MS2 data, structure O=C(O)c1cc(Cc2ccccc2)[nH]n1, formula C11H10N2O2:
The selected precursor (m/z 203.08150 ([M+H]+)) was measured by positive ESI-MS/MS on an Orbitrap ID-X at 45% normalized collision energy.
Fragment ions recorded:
# Mass;abundance
51.02264;0.13
53.00189;0.14
79.01743;1.00
125.03424;0.04
185.07088;0.04
203.08139;0.28
